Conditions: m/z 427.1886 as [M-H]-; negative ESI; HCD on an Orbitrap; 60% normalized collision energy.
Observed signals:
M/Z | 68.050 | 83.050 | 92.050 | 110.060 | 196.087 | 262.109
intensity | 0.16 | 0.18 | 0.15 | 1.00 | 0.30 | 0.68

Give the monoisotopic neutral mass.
428.1961
Predicted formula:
C24H24N6O2
Determine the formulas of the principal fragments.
262.109 C15H12N5-; 110.060 C6H8NO-; 92.050 C6H6N-; 83.050 C5H7O-; 68.050 C4H6N-
Functional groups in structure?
amide, benzene ring, furan, pyrazole
Top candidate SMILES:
n1nc(CCC(=O)NCc2ccc(C)o2)n2ccn3nc(-c4ccc(C)c(C)c4)cc3c12
